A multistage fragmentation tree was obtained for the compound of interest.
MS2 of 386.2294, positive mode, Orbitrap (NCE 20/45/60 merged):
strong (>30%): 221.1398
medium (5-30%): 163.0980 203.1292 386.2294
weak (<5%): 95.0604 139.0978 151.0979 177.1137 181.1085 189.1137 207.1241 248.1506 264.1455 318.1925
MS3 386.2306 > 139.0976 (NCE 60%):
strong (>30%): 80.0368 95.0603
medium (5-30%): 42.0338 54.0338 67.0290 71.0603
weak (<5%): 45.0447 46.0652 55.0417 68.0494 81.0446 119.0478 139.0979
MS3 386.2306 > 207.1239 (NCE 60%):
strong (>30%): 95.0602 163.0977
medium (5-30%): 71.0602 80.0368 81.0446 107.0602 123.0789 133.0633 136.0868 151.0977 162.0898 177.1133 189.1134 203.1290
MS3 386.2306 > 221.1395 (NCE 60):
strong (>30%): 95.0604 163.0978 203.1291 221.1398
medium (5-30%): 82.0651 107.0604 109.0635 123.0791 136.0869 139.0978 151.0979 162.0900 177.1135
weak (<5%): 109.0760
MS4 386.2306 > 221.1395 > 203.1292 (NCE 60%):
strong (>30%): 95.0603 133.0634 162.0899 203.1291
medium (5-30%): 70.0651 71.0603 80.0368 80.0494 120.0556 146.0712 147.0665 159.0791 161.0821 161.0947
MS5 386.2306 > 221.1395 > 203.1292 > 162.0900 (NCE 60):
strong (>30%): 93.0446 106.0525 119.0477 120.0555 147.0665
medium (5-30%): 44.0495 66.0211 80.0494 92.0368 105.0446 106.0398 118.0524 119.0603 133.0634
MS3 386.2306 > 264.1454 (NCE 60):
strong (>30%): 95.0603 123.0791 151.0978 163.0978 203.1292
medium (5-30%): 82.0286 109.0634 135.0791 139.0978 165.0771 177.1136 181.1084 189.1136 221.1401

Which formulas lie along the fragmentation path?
C19H28N7O2+ -(C13H17N3O2)-> C6H11N4+
C19H28N7O2+ -(C9H13N3O)-> C10H15N4O+
C19H28N7O2+ -(C8H11N3O)-> C11H17N4O+ -(H2O)-> C11H15N4+ -(C3H5)-> C8H10N4+
C19H28N7O2+ -(C7H10N2)-> C12H18N5O2+
Which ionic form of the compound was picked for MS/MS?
[M+H]+
Best-fit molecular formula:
C19H27N7O2
Structure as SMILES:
C1(n2ccnc2)CC(C(=O)NCC2CC(O)CN2c2cc(N(C)C)ncn2)C1
